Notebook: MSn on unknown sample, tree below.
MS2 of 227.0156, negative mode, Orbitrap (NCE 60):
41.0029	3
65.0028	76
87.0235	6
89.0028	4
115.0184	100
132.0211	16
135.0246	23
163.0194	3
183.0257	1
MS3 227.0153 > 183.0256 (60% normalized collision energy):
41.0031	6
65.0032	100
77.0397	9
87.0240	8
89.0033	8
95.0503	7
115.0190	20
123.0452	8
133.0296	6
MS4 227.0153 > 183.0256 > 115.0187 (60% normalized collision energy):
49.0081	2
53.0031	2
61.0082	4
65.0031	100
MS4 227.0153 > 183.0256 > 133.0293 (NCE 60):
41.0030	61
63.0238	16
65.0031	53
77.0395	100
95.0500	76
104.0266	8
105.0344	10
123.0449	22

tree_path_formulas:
C10H5F2O4- -(CO2)-> C9H5F2O2- -(CH2F2O)-> C8H3O-
C10H5F2O4- -(CO2)-> C9H5F2O2- -(CF2)-> C8H5O2-
1. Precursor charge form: [M-H]-
2. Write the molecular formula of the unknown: C10H6F2O4
3. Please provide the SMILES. O=C(O)c1cc2ccc(OC(F)F)cc2o1
